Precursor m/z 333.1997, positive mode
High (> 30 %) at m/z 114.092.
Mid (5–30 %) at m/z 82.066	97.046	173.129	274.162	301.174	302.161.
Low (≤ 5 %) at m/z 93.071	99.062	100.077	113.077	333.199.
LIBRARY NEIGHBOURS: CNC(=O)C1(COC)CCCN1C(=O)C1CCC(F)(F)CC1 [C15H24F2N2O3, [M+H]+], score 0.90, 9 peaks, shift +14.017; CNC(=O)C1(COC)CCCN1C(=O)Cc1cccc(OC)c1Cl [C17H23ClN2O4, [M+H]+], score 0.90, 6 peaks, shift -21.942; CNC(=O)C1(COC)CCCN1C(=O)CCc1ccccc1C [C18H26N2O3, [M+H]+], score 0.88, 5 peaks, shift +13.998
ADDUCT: [M+H]+
NEUTRAL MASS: 332.1911
CANDIDATE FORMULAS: C16H26F2N2O3 (+3.8 ppm), C12H25FN8S (+5.2 ppm), C9H23F3N8O2 (+8.5 ppm); 29 CHNOPSFCl formulas within 10 ppm
FORMULA: C16H26F2N2O3
PRECURSOR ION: C16H27F2N2O3+
FRAGMENTS: 302.161 C15H22F2NO3+; 301.174 C15H23F2N2O2+; 274.162 C14H22F2NO2+; 114.092 C6H12NO+; 82.066 C5H8N+
SMILES: CNC(=O)C1(COC)CCCN1C(=O)CC1CCC(F)(F)CC1
INSTRUMENT: Bruker timsTOF Pro 2
COLLISION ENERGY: stepped 20/40/60 eV
CCS: 178.6
